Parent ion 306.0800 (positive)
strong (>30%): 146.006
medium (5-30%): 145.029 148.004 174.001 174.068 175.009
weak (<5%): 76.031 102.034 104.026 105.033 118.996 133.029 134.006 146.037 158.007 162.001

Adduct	[M+H]+
Candidate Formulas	C7H17ClFN5O3S (+0.8 ppm), C9H21Cl2N3O2S (-1.4 ppm), C15H15NO4S (+1.8 ppm), C10H16ClN5O2S (+4.6 ppm), C11H15NO9 (-6.4 ppm); 52 CHNOPSFCl formulas within 10 ppm
Formula	C15H15NO4S
Fragments	175.009 C9H5NOS+; 174.001 C9H4NOS+; 146.006 C8H4NS+; 133.029 C8H5O2+
Groups	ester; benzene ring; thiazole
Smiles	CCOC(=O)c1nc(-c2ccc3c(c2)OCCCO3)cs1
Instrument	Bruker timsTOF Pro 2
Collision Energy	60 eV
Ccs	171.3
